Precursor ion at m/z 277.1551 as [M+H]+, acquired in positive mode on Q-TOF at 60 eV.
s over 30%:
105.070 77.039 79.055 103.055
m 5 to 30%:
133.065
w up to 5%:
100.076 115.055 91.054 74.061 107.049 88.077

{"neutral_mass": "276.1474", "precursor_ion": "C15H21N2O3+", "fragments": "133.065 C9H9O+, 105.070 C8H9+, 103.055 C8H7+, 79.055 C6H7+, 77.039 C6H5+", "diagnostic_ions": "100.076 = methylene-morpholinium, 91.054 = benzyl/tropylium, 77.039 = phenyl", "formula": "C15H20N2O3", "rdbe": "7", "groups": "amide, primary amine, benzene ring, morpholine", "smiles": "NCC1CN(C(=O)C2COc3ccccc3C2)CCO1"}
